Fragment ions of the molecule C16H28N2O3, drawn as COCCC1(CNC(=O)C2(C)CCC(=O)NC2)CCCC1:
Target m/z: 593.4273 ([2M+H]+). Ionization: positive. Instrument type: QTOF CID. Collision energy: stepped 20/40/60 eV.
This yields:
[109.1015[3%] "C8H13+"; 112.0760[5%] "C6H10NO+"; 126.1281[2%] "C8H16N+"; 128.0711[2%] "C6H10NO2+"; 139.0866[4%] "C7H11N2O+"; 157.0977[3%] "C7H13N2O2+"; 236.1650[42%] "C14H22NO2+"; 265.1917[22%] "C15H25N2O2+"; 297.2180[100%] "C16H29N2O3+"]
CCS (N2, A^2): 244.8
